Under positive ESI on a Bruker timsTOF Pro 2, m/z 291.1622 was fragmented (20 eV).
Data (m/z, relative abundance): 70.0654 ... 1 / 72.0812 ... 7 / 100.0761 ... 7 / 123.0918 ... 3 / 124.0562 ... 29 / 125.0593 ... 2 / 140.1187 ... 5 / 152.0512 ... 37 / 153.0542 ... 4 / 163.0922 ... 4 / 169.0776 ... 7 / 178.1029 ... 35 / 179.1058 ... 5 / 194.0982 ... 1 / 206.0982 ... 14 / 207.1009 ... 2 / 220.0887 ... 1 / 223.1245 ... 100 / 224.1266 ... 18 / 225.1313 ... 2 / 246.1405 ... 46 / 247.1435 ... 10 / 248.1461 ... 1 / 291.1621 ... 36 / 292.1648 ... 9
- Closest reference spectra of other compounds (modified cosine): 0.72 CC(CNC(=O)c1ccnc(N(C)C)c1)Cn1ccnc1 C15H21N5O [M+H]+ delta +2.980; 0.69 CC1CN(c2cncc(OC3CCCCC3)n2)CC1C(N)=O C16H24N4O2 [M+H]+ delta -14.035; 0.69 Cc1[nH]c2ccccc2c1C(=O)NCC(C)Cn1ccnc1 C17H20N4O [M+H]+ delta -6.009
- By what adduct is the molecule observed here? [M+H]+
- Calc. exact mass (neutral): 290.1543
- Predicted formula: C15H19FN4O
- Major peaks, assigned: 246.1405 C14H17FN3+, 223.1245 C12H16FN2O+, 152.0512 C8H7FNO+
- Neutral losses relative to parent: CH3NO (formamide (or NH3 + CO)) to 246.1405
- Any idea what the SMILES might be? CC(NC(C(N)=O)c1ccc(F)cc1)C(C)n1cccn1
